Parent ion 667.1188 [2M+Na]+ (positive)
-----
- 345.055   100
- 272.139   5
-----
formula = C14H15ClN4OS
instrument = Bruker timsTOF Pro 2
collision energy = 40 eV
ccs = 235.9
